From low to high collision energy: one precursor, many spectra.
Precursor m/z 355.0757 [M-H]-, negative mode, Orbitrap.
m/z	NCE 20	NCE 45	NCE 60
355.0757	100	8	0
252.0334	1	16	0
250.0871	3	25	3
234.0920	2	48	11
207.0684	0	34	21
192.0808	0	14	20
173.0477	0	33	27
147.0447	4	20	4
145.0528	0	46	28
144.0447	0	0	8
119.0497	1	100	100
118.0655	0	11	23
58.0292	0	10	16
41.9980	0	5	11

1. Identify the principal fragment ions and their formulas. 234.0920 C16H12NO-; 192.0808 C14H10N-; 145.0528 C9H7NO-; 118.0655 C8H8N-; 58.0292 C2H4NO-; 41.9980 CNO-
2. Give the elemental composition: C18H16N2O4S
3. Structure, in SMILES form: CC(=O)NS(=O)(=O)c1ccc(-c2c(-c3ccccc3)noc2C)cc1
